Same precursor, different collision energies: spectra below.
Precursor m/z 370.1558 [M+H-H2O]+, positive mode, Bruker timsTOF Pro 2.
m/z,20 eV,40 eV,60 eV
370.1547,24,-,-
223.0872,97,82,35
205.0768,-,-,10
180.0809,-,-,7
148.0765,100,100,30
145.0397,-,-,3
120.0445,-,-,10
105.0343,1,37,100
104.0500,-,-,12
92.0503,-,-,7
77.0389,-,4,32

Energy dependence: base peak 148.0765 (C9H10NO+) at low CE -> 105.0343 (C7H5O+) at high CE.
Fragments: 223.0872 C14H11N2O+; 205.0768 C14H9N2+; 148.0765 C9H10NO+; 105.0343 C7H5O+; 104.0500 C7H6N+; 77.0389 C6H5+
Formula: C23H21N3O3
Smiles: O=C(NCCNC(=O)c1ccccc1NC(=O)c1ccccc1)c1ccccc1
